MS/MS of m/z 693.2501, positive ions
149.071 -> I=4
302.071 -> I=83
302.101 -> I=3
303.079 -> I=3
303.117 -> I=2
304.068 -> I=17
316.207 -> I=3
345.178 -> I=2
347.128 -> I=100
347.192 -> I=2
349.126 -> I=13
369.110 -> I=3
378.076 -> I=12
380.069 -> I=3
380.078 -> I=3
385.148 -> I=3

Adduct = [2M+H]+
Formula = C17H19ClN4O2
Smiles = CCc1nc(C)ncc1C(=O)Nc1ccc(C(=O)N(C)C)c(Cl)c1
Instrument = Bruker timsTOF Pro 2
Collision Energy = 40 eV
Ccs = 254.2
